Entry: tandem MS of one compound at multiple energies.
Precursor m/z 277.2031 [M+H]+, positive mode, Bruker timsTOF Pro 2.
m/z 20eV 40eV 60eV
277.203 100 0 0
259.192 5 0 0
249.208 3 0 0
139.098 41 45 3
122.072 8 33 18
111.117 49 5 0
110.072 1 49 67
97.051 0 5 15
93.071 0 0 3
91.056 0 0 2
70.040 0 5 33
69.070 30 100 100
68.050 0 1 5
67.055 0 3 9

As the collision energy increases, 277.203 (C15H25N4O+) gives way to 69.070 (C5H9+) as the dominant ion.
1. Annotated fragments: 139.098 C6H11N4+; 122.072 C6H8N3+; 111.117 C8H15+; 110.072 C5H8N3+; 97.051 C3H5N4+; 70.040 C2H4N3+; 69.070 C5H9+
2. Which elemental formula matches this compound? C15H24N4O
3. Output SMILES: C1(CC(C)C)(C(=O)NCc2nncn2C2CC2)CCC1
4. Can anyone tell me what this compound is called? N-[(4-cyclopropyl-4H-1,2,4-triazol-3-yl)methyl]-1-(2-methylpropyl)cyclobutane-1-carboxamide
